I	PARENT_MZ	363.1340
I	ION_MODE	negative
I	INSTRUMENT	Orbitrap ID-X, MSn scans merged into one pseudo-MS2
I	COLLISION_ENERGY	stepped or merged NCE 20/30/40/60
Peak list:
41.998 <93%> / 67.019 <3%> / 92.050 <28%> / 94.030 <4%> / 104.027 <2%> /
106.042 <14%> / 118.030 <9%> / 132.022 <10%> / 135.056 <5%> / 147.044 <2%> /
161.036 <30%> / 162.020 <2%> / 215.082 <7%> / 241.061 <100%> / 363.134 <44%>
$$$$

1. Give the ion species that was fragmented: [M-H]-
2. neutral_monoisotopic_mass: 364.1423
3. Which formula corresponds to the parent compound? C21H20N2O4
4. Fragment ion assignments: 241.061 C13H9N2O3-; 161.036 C8H5N2O2-; 41.998 CNO-
5. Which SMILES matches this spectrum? COc1ccc(CC(=O)Nc2cccc(C(=O)NCc3ccco3)c2)cc1
